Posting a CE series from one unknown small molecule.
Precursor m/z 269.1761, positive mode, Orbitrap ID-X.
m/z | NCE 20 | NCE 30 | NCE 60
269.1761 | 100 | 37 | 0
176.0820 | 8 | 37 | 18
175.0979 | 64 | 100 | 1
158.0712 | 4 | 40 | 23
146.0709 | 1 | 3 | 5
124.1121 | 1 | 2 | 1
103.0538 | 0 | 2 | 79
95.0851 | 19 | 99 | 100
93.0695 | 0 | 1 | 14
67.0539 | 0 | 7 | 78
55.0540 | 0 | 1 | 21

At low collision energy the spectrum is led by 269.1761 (C16H21N4+); at high energy, 95.0851 (C7H11+) takes over.
ADDUCT: [M+H]+
FRAGMENTS: 175.0979 C9H11N4+, 158.0712 C9H8N3+, 95.0851 C7H11+, 93.0695 C7H9+, 67.0539 C5H7+, 55.0540 C4H7+
FORMULA: C16H20N4
SMILES: n1cn(-c2ccccc2)nc1CNC1CC2CCC1C2
